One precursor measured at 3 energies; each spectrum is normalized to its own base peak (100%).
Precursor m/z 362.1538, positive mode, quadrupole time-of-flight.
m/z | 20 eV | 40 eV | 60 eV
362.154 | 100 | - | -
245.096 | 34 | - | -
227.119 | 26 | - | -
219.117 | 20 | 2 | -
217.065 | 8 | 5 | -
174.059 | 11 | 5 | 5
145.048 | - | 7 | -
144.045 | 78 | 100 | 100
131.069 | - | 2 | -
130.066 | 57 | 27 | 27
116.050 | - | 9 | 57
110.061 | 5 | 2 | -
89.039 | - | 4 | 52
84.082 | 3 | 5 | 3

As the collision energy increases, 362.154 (C18H24N3O3S+) gives way to 144.045 (C9H6NO+) as the dominant ion.
Q: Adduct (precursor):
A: [M+H]+
Q: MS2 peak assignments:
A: 227.119 C14H15N2O+, 174.059 C7H12NO2S+, 144.045 C9H6NO+, 116.050 C8H6N+
Q: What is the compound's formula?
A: C18H23N3O3S
Q: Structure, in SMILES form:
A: O=C(c1cc2ccccc2[nH]1)N1CCC(N2CCS(=O)(=O)CC2)CC1
